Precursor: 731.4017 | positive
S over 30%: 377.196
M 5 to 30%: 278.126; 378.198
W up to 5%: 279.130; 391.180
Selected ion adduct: [2M+Na]+. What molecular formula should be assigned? C20H26N4O2. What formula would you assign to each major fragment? 377.196 C20H26N4NaO2+, 278.126 C15H17N3NaO+. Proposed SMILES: CC(C)(C)NC(=O)N1CCC(NC(=O)c2nccc3ccccc23)CC1. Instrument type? Bruker timsTOF Pro 2. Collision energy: 40 eV. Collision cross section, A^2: 261.5.
